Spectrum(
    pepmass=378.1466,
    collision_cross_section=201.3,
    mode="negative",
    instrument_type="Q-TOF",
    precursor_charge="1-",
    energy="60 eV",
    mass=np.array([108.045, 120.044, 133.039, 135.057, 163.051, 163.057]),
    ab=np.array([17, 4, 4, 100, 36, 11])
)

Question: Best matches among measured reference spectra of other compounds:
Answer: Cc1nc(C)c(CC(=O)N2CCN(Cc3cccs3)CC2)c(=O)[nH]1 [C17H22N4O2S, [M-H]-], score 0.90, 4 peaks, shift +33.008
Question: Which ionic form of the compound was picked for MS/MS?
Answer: [M-H]-
Question: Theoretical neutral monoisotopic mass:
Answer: 379.1532
Question: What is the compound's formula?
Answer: C21H21N3O4
Question: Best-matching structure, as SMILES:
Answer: Cn1c(=O)oc2ccc(NC(=O)C3CCN(C(=O)c4ccccc4)CC3)cc21
